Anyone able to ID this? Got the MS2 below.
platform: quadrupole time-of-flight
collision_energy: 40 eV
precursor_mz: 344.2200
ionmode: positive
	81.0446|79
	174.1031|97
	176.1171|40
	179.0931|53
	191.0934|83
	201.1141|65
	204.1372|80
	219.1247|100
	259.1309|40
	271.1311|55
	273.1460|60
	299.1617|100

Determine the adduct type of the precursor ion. [M+H]+. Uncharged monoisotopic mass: 343.2121. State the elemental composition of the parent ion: C17H26N7O+. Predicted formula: C17H25N7O. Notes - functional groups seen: amide; tertiary amine; aniline nitrogen; pyrrolidine; pyrazole; pyrimidine. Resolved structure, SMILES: [nH]1ccc(CNC(=O)c2nc(C)c(C)c(N3CCC(N(C)C)C3)n2)n1.
